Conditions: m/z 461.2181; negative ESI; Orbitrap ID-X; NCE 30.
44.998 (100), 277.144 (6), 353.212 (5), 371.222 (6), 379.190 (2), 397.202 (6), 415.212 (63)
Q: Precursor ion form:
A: [M+HCOO]-
Q: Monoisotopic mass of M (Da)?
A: 416.2199
Q: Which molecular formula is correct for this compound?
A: C24H32O6
Q: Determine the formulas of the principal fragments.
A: 415.212 C24H31O6-; 397.202 C24H29O5-; 277.144 C16H21O4-
Q: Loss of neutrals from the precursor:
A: CH2O2 (formic acid from the adduct) to 415.212
Q: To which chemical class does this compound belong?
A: Lipids and lipid-like molecules > Steroids and steroid derivatives
Q: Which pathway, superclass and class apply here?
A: Terpenoids / Steroids
Q: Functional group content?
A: ketone, alcohol, steroid-type tetracycle
Q: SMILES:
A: C1(O)C(=O)C2C(CCC3CC(O)CCC32C)C2(O)CCC(c3ccc(=O)oc3)C12C
Q: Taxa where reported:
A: Bufo gargarizans, Bufo bufo
